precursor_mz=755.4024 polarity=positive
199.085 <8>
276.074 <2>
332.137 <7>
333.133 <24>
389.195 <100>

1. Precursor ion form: [2M+Na]+
2. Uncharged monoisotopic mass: 366.2056
3. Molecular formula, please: C21H26N4O2
4. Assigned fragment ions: 389.195 C21H26N4NaO2+; 333.133 C17H18N4NaO2+; 332.137 C18H19N3NaO2+; 199.085 C10H12N2NaO+
5. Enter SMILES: CC(C)(C)n1nc(C(=O)Nc2ccccc2C(=O)NC2CC2)cc1C1CC1
6. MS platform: Bruker timsTOF Pro 2
7. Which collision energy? 60 eV
8. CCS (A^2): 288.1
